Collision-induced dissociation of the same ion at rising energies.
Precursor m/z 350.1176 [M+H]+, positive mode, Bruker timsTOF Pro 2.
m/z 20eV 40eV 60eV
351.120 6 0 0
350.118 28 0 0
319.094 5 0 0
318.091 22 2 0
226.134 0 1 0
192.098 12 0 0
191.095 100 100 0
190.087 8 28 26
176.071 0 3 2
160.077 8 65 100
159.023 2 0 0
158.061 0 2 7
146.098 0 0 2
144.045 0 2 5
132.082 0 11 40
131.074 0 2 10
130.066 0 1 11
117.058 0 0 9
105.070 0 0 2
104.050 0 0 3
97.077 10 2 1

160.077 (C10H10NO+) becomes the base peak at high energy, while 191.095 (C11H13NO2+) holds that role at low energy.
What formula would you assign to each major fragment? 318.091 C15H16N3O3S+; 191.095 C11H13NO2+; 190.087 C11H12NO2+; 160.077 C10H10NO+; 132.082 C9H10N+; 130.066 C9H8N+; 97.077 C5H9N2+. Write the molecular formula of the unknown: C16H19N3O4S. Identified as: methyl 1-[(1,2-dimethyl-1H-imidazol-4-yl)sulfonyl]-1,2,3,4-tetrahydroquinoline-6-carboxylate. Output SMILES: C1CCc2cc(C(=O)OC)ccc2N1S(=O)(=O)c1cn(C)c(C)n1.
